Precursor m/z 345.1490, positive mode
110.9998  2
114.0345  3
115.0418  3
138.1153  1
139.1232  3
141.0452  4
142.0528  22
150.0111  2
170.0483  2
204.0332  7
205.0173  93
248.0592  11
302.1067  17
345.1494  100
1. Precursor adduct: [M+H]+
2. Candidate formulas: C18H23F3OS (-1.3 ppm), C15H21F5O3 (+1.9 ppm), C18H21ClN4O (+3.9 ppm), C18H20F4O2 (+5.2 ppm), C21H17FN4 (-5.8 ppm); 69 CHNOPSFCl formulas within 10 ppm
3. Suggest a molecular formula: C18H21ClN4O
4. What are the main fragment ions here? 302.1067 C16H17ClN3O+; 248.0592 C12H11ClN3O+; 205.0173 C10H6ClN2O+; 204.0332 C10H7ClN3+; 142.0528 C9H6N2+; 141.0452 C9H5N2+
5. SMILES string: O=C(c1ccn(-c2cccc(Cl)c2)n1)N1CCN2CCCCC2C1
6. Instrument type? Bruker timsTOF Pro 2
7. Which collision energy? stepped 20/40/60 eV
